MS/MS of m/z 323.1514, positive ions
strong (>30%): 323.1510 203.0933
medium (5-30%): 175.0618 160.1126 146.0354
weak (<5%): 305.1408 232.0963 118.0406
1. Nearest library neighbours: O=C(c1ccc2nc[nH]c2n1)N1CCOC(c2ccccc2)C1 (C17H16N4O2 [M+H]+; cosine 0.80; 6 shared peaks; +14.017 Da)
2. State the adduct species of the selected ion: [M+H]+
3. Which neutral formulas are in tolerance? C11H18N10S (+1.4 ppm), C18H18N4O2 (+3.6 ppm), C10H22N6O4S (+5.6 ppm); 37 CHNOPSFCl formulas within 10 ppm
4. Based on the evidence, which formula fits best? C18H18N4O2
5. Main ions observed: 232.0963 C11H12N4O2+; 203.0933 C10H11N4O+; 175.0618 C8H7N4O+; 160.1126 C11H14N+; 146.0354 C7H4N3O+; 118.0406 C6H4N3+
6. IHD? 12
7. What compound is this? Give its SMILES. O=C(c1ccc2nc[nH]c2n1)N1CCCOC(c2ccccc2)C1
8. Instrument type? Bruker timsTOF Pro 2
9. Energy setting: 20 eV
10. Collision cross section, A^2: 171.8
